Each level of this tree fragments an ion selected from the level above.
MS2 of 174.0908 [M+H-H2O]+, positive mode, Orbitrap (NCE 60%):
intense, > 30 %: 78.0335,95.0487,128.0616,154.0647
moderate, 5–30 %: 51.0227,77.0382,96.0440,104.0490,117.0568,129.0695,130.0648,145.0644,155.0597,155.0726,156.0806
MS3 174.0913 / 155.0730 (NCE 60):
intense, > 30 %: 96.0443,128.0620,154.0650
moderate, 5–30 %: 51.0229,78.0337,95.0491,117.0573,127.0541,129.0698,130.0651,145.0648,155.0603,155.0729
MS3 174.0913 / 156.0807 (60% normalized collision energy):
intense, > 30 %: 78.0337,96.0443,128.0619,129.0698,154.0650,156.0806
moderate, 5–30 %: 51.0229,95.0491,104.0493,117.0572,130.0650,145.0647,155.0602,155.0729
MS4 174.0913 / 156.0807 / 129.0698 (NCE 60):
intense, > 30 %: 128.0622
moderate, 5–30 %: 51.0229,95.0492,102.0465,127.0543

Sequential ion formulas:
C11H12NO+, minus H3O gives C11H9N+
C11H12NO+, minus H2O gives C11H10N+, minus CHN gives C10H9+
Question: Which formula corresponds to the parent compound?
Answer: C11H13NO2
Question: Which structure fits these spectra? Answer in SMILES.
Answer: O=C(O)c1ccccc1N1CCCC1
